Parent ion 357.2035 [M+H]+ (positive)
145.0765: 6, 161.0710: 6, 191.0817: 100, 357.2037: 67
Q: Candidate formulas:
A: C18H24N6O2 (+0.4 ppm), C13H27F3N6S (-2.2 ppm), C18H26F6 (+6.6 ppm), C15H28N6O2S (-9.0 ppm), C16H31F2O4P (+9.6 ppm); 48 CHNOPSFCl formulas within 10 ppm
Q: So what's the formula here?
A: C18H24N6O2
Q: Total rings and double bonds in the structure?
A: 10
Q: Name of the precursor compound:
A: 4-{3-[4-(5-methyl-1H-pyrazol-3-yl)piperazine-1-carbonyl]pyridin-2-yl}morpholine
Q: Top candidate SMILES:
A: Cc1cc(N2CCN(C(=O)c3cccnc3N3CCOCC3)CC2)n[nH]1
Q: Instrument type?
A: Bruker timsTOF Pro 2
Q: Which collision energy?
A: 20 eV
Q: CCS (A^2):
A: 185.7
